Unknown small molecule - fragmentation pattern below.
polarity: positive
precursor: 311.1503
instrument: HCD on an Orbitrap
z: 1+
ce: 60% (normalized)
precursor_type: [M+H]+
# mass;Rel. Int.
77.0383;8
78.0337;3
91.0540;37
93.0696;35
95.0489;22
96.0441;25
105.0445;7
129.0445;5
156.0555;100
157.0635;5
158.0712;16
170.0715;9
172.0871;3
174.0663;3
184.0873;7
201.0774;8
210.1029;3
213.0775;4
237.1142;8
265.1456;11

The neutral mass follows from [M+H]+ as 311.1503 - 1.0073 = 310.1430 Da.
Considering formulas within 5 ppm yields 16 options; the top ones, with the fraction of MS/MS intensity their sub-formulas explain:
C17H18N4O2 +0.2 ppm, 97%
C8H20FN8O2P -0.2 ppm, 92%
C10H18N10S -2.1 ppm, 72%
C14H19FN4O3 -3.5 ppm, 63%
C12H18F4N4O +4.4 ppm, 45%
Fragment-based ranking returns C17H18N4O2; error = +0.2 ppm, RDBE = 11.
Consistent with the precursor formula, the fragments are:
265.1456 C16H17N4+, loss of CH2O2
158.0712 C9H8N3+, loss of C8H11NO2
156.0555 C9H6N3+, loss of C8H13NO2
96.0441 C5H6NO+, loss of C12H13N3O
95.0489 C6H7O+, loss of C11H12N4O
93.0696 C7H9+, loss of C10H10N4O2
91.0540 C7H7+, loss of C10H12N4O2
These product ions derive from O=C(c1ccnc(-c2ccccn2)n1)N1CCC2CCC(O)C21, molecular formula C17H18N4O2.
